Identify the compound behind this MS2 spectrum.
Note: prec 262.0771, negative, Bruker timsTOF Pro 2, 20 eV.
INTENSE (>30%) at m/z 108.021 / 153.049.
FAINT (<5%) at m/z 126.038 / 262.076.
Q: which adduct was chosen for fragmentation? [M-H]-. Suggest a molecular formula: C11H13N5OS. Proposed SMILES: O=C(Nc1ccn[nH]1)Nc1nc2c(s1)CCCC2.
